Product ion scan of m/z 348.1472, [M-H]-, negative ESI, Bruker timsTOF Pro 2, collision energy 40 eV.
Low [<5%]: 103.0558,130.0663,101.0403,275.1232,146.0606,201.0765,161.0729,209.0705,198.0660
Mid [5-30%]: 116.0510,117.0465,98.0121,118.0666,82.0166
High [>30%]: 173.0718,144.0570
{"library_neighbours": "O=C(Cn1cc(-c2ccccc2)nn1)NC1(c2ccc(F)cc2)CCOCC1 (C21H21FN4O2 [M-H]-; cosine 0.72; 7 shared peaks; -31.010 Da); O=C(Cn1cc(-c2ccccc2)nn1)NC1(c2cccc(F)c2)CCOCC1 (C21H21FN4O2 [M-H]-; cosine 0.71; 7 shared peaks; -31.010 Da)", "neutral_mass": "349.1539", "candidate_formulas": "C19H19N5O2 (+1.7 ppm), C9H26ClFN7O2P (-3.8 ppm), C9H25FN5O6P (+5.2 ppm), C12H24FN7S2 (+7.5 ppm); 55 CHNOPSFCl formulas within 10 ppm", "formula": "C19H19N5O2", "smiles": "NC(=O)C(Cc1ccccc1)NC(=O)Cn1cc(-c2ccccc2)nn1"}
